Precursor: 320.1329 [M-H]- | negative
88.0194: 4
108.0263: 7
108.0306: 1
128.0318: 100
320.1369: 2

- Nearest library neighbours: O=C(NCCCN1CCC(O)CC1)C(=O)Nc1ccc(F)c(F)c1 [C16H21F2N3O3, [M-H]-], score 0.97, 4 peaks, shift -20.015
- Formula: C15H17F2N5O
- Label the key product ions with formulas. 128.0318 C6H4F2N-; 88.0194 C6H2N-
- Anyone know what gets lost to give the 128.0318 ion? C9H12N4O
- What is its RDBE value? 9
- Which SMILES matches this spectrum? CCc1nc2n(n1)CCCC2NC(=O)Nc1cccc(F)c1F
- Instrument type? Bruker timsTOF Pro 2
- CE: 20/40/60 eV combined
- CCS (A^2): 179.3
